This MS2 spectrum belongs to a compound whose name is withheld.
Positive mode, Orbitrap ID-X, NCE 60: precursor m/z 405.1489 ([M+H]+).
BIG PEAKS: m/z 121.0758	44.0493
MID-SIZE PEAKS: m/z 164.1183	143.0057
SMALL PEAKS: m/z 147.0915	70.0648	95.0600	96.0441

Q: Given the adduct [M+H]+, what is the neutral mass? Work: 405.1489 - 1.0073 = 404.1416 Da.
Of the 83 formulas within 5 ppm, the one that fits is C20H22ClFN4O2 (+0.2 ppm, RDBE 11).
So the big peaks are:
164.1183 C9H14N3+, loss of C11H9ClFNO2
147.0915 C9H11N2+, loss of C11H12ClFN2O2
143.0057 C7H5ClF+, loss of C13H18N4O2
121.0758 C7H9N2+, loss of C13H14ClFN2O2
70.0648 C4H8N+, loss of C16H15ClFN3O2
44.0493 C2H6N+, loss of C18H17ClFN3O2
Substructures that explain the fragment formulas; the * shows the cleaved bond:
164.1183 *N1CCN(c2ccccn2)CC1
147.0915 *CCN(CC*)c1ccccn1
143.0057 *Cc1c(F)cccc1Cl
These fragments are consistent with 2-(2-CHLORO-6-FLUOROPHENYL)-N-{1-OXO-1-[4-(PYRIDIN-2-YL)PIPERAZIN-1-YL]PROPAN-2-YL}ACETAMIDE, C20H22ClFN4O2 (CC(NC(=O)Cc1c(F)cccc1Cl)C(=O)N1CCN(c2ccccn2)CC1).
